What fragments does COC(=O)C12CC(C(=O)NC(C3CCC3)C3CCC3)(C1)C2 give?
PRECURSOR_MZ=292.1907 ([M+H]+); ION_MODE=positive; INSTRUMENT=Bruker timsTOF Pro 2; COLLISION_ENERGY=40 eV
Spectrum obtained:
- MID-SIZE PEAKS [5-30%]: 77.0392 [C6H5+],125.0603 [C7H9O2+],110.0607 [C6H8NO+],138.0555 [C7H8NO2+]
- BIG PEAKS [>30%]: 81.0705 [C6H9+],95.0498 [C6H7O+],79.0548 [C6H7+],97.0655 [C6H9O+]
